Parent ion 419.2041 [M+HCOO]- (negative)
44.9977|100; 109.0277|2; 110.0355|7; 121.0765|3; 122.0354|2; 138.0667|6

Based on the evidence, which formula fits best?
C18H26N6O3
PRECURSOR_FORMULA:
C19H27N6O5-
Determine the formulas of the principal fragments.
138.0667 C6H8N3O-, 110.0355 C4H4N3O-
Assigned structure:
CCOc1cc(NCC2CC(=O)N(CCOC)C2c2cnn(C)c2)ncn1
Instrument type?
Orbitrap ID-X
CE:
NCE 60
